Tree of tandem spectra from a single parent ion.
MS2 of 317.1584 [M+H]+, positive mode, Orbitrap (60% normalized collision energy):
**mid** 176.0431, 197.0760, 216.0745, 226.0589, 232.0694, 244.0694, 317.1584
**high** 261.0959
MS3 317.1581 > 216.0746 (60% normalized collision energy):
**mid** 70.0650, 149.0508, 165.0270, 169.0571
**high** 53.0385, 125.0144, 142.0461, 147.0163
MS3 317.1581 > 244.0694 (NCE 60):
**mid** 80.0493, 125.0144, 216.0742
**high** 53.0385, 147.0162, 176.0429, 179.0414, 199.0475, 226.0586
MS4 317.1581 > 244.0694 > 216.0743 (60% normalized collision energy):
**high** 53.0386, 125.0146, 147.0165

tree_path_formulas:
C14H20F3N4O+ -(C5H11NO)-> C9H9F3N3+
C14H20F3N4O+ -(C4H11N)-> C10H9F3N3O+ -(CO)-> C9H9F3N3+
1. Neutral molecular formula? C14H19F3N4O
2. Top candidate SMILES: CC(C)(C)NC(=O)C1CCN(c2cc(C(F)(F)F)ncn2)C1
